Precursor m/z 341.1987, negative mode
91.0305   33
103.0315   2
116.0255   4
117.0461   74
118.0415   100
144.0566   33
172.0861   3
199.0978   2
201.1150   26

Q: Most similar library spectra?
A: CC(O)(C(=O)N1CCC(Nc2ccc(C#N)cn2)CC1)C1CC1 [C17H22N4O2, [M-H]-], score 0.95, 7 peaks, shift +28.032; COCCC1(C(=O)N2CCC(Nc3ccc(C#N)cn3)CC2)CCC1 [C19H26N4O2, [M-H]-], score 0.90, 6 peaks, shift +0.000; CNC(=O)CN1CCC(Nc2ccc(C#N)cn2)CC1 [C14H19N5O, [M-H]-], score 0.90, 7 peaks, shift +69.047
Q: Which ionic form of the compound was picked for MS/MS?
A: [M-H]-
Q: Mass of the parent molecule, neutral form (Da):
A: 342.2056
Q: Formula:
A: C19H26N4O2
Q: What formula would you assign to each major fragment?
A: 201.1150 C11H13N4-, 144.0566 C8H6N3-, 118.0415 C6H4N3-, 117.0461 C7H5N2-, 116.0255 C6H2N3-, 91.0305 C5H3N2-
Q: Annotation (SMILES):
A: c1(NC2CCN(C(=O)C3OCCC3C(C)C)CC2)ccc(C#N)cn1
Q: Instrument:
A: Bruker timsTOF Pro 2
Q: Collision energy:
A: 60 eV
Q: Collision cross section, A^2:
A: 192.1
